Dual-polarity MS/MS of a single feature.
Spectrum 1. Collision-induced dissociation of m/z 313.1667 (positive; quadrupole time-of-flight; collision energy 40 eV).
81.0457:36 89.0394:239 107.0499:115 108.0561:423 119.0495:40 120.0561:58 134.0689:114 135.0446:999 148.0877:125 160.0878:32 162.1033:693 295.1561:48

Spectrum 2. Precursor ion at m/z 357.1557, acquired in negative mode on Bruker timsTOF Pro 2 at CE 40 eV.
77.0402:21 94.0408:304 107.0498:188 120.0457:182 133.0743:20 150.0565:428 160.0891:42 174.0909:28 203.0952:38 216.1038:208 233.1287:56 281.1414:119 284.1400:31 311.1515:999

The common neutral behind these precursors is 312.1594 from 313.1667 as [M+H]+, 312.1575 from 357.1557 as [M+HCOO]-.
Formula: C17H20N4O2
Fragments: from the [M+H]+ precursor, 162.1033 C9H12N3+, 148.0877 C8H10N3+, 135.0446 C8H7O2+, 108.0561 C5H6N3+, 89.0394 C7H5+
Smiles: c1ccnnc1N1CCCC1CNC(=O)c1cccc(CO)c1
